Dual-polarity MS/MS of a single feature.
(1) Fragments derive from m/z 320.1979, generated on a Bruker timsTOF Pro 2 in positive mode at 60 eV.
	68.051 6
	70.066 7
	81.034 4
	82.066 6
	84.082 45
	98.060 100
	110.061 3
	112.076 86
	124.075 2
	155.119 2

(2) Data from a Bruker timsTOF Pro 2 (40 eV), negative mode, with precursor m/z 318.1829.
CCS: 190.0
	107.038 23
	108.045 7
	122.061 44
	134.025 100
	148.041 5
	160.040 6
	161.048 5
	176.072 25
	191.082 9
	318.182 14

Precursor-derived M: 319.1906 from 320.1979 as [M+H]+; 319.1902 from 318.1829 as [M-H]-.
Question: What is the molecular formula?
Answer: C17H25N3O3
Question: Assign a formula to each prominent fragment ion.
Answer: from the [M+H]+ precursor, 112.076 C6H10NO+; 98.060 C5H8NO+; 84.082 C5H10N+; 70.066 C4H8N+; 68.051 C4H6N+
Question: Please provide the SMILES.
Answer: N(C(=O)CCN(C)C1CCC(=O)N(C)C1)c1cccc(OC)c1
